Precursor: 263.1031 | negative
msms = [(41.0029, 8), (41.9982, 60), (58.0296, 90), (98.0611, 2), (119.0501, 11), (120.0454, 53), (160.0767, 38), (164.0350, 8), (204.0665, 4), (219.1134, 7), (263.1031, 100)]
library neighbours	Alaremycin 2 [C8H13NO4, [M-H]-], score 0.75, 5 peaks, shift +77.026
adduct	[M-H]-
formula	C13H16N2O4
precursor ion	C13H15N2O4-
diagnostic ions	41.9982 = cyanate
smiles	CC(C)(CC(N)=O)NC(=O)c1ccc(C(=O)O)cc1
instrument	Orbitrap ID-X
collision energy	NCE 20/30/60 merged
